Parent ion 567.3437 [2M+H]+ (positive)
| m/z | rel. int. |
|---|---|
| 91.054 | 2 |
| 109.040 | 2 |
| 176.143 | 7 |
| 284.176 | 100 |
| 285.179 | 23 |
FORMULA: C17H21N3O
FRAGMENTS: 284.176 C17H22N3O+; 176.143 C12H18N+
SMILES: Cc1[nH]ncc1C(=O)N1CCCC(c2ccccc2)CC1
NAME: 1-(5-methyl-1H-pyrazole-4-carbonyl)-4-phenylazepane
INSTRUMENT: Bruker timsTOF Pro 2
COLLISION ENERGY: 40 eV
CCS: 238.9
